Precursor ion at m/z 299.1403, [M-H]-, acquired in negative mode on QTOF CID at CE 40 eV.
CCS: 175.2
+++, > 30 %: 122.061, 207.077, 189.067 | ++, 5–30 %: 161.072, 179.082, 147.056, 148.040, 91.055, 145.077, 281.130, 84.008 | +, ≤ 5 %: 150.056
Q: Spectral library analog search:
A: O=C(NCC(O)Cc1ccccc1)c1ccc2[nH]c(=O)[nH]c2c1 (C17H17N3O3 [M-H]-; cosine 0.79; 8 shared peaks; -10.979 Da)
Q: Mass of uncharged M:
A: 300.1474
Q: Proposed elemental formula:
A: C17H20N2O3
Q: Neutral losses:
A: C7H8 (toluene) to 207.077
Q: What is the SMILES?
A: Cc1cc(C)c(C(=O)NCC(O)Cc2ccccc2)c(=O)[nH]1
